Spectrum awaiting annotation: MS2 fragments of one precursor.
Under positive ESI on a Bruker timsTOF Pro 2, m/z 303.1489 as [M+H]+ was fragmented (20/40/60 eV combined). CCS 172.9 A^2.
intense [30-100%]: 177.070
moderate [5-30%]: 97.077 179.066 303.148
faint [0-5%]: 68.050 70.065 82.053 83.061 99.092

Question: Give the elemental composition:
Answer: C12H22N4O3S
Question: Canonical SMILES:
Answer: N1(S(C)(=O)=O)CCN(Cc2noc(C(C)(C)C)n2)CC1
Question: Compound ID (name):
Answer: 1-[(5-tert-butyl-1,2,4-oxadiazol-3-yl)methyl]-4-methanesulfonylpiperazine
